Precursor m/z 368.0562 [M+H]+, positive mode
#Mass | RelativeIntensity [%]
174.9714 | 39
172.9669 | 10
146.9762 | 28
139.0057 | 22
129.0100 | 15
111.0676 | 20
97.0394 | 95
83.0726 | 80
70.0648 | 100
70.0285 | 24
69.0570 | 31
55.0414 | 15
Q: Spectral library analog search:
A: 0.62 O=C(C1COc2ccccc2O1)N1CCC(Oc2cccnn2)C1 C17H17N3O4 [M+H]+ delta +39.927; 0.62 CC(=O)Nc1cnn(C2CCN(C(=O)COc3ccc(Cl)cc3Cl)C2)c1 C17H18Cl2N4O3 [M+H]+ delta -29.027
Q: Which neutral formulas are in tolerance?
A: C16H15Cl2N3O3 (-0.3 ppm), C22H9NO5 (+2.3 ppm), C9H16F2NO10P (+2.5 ppm), C13H19FNO4PS2 (+3.3 ppm), C11H8F2N9O2P (-4.7 ppm); 67 CHNOPSFCl formulas within 5 ppm
Q: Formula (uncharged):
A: C16H15Cl2N3O3
Q: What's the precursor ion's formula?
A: C16H16Cl2N3O3+
Q: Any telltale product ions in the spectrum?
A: 70.0648 = pyrrolinium (proline/pyrrolidine immonium)
Q: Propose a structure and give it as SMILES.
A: O=C(COc1ccc(Cl)cc1Cl)N1CCC(Oc2ccncn2)C1
Q: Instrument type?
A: Orbitrap ID-X
Q: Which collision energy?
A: NCE 60
